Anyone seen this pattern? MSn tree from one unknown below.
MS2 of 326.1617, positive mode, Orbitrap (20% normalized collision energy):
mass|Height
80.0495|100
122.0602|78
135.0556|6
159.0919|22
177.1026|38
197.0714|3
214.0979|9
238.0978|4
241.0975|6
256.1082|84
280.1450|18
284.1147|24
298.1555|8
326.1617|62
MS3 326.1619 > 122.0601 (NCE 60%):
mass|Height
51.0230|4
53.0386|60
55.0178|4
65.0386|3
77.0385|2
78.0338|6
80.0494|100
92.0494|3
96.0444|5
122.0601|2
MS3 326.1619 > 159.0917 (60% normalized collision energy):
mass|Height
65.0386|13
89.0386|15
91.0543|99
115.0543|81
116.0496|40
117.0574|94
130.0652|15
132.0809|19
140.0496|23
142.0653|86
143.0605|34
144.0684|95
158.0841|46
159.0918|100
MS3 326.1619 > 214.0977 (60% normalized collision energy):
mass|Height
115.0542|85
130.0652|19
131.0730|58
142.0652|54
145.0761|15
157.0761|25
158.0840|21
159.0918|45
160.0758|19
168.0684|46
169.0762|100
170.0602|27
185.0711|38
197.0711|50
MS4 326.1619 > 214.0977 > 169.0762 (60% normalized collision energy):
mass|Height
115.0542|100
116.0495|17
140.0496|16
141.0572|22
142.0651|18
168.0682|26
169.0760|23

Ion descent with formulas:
C17H20N5O2+ -(C10H12N4O)-> C7H8NO+
ADDUCT	[M+H]+
FORMULA	C17H19N5O2
SMILES	O=C(CCn1cccc1)Nc1ccc2nnn(C(C)C)c(=O)c2c1
